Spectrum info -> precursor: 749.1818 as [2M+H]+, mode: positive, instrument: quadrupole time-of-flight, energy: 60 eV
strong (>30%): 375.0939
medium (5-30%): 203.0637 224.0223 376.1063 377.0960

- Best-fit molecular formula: C17H18N4O2S2
- Total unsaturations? 11
- Connectivity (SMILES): Cc1nc(SCc2cc(=O)n(C)c(=O)n2C)c2c3c(sc2n1)CCC3
